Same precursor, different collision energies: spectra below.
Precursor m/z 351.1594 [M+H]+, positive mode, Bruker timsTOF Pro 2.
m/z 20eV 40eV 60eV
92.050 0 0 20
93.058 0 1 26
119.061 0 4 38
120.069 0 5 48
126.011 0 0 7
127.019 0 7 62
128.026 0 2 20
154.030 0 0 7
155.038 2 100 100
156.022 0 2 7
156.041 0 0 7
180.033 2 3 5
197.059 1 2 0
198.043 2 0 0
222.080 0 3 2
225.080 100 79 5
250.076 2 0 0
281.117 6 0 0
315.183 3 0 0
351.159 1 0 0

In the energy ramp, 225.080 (C11H14ClN2O+) starts as the base peak and 155.038 (C7H8ClN2+) ends as it.
1. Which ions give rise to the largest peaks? 225.080 C11H14ClN2O+; 155.038 C7H8ClN2+; 120.069 C7H8N2+; 119.061 C7H7N2+; 92.050 C6H6N+
2. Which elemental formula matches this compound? C17H23ClN4O2
3. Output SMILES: CCCC(=O)Nc1ccc(Cl)c(NCc2noc(C(C)(C)C)n2)c1
